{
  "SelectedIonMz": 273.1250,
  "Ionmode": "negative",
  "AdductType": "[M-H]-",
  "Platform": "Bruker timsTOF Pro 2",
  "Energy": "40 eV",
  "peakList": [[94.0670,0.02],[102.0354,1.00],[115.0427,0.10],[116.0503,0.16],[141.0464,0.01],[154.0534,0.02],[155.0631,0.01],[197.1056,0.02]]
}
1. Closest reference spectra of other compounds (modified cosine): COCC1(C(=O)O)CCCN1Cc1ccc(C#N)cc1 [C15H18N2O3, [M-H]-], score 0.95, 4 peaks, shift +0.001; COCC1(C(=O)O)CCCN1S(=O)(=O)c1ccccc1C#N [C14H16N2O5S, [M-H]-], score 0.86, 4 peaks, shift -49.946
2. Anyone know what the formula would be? C15H18N2O3
3. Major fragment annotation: 116.0503 C8H6N-; 115.0427 C8H5N-; 102.0354 C7H4N-
4. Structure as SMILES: COCC1(C(=O)O)CCCN1Cc1cccc(C#N)c1
